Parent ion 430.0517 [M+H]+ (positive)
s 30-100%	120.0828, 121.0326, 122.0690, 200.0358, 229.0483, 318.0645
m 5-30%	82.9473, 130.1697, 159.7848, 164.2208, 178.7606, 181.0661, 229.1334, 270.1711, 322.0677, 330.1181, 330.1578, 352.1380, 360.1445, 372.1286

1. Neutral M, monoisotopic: 429.0438
2. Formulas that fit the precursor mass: C12H16ClF4NO9 (-1.3 ppm), C21H16ClNO5S (+1.5 ppm), C16H16NO11P (-3.9 ppm), C14H18ClF6NOS2 (+5.1 ppm), C13H17FNO12P (-6.6 ppm); 289 CHNOPSFCl formulas within 10 ppm
3. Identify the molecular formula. C21H16ClNO5S
4. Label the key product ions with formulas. 200.0358 C11H6NO3+; 121.0326 C4H9O2S+
5. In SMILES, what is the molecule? O=C1c2oc3ccccc3c(=O)c2C(c2ccc(Cl)cc2)N1C1CCS(=O)(=O)C1
6. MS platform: Bruker timsTOF Pro 2
7. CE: stepped 20/40/60 eV
8. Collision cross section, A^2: 211.8
